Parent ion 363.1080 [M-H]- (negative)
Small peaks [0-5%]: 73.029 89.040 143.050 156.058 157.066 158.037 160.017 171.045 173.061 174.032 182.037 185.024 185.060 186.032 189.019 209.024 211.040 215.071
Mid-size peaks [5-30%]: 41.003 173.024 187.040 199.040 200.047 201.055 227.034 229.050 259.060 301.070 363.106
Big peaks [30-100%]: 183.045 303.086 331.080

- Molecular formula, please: C18H20O8
- Which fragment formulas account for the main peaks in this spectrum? 331.080 C17H15O7-; 303.086 C16H15O6-; 259.060 C14H11O5-; 227.034 C13H7O4-; 201.055 C12H9O3-; 200.047 C12H8O3-; 187.040 C11H7O3-; 183.045 C12H7O2-
- Identify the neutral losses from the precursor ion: CH4O (methanol) to 331.080
- Compute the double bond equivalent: 9
- Deduced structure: COC(=O)CC1CC2(C(=O)c3c(O)cccc3C2(O)C(=O)OC)C(C)O1
- Instrument: Orbitrap ID-X, MSn scans merged into one pseudo-MS2
- Which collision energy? NCE 15/20/40/60 merged
